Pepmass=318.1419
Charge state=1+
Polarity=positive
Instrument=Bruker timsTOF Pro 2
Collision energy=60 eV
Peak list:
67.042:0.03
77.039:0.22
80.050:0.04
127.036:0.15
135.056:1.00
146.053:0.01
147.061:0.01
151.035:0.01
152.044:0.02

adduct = [M+H]+
formula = C17H17F2N3O
smiles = O=C(c1n[nH]c2c1CCC2)N1CCCC1c1ccc(F)c(F)c1
